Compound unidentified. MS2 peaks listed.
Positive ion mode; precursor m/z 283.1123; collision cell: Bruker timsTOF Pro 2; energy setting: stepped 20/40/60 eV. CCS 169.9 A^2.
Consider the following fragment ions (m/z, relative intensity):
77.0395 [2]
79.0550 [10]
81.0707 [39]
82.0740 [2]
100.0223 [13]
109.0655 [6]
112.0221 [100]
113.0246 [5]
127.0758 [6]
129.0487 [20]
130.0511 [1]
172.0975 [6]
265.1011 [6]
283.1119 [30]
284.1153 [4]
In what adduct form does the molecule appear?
[M+H]+
Best-fit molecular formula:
C13H18N2O3S
Translate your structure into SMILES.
O=C(O)C1CCC(C(=O)NCCc2nccs2)CC1
